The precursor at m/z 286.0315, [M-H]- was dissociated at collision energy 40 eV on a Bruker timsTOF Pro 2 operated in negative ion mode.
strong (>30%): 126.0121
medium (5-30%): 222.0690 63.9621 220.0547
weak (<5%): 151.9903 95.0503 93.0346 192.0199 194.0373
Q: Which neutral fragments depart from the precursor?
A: O2S (sulfur dioxide) to 222.0690
Q: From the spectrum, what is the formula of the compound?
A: C12H14ClNO3S
Q: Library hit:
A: N-(3-chlorophenyl)-2-(1,1-dioxo-1lambda6-thiolan-3-yl)acetamide
Q: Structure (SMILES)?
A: O=C(CC1CCS(=O)(=O)C1)Nc1cccc(Cl)c1
